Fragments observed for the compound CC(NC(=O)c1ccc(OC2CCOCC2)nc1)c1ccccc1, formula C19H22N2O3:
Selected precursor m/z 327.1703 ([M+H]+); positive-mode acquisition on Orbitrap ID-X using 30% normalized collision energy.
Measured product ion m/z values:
- big peaks (30-100%): 243.1127
- mid-size peaks (5-30%): 139.0497,105.0695,67.0538
- small peaks (0-5%): 124.0387,120.0803,85.0643,57.0695,43.0176
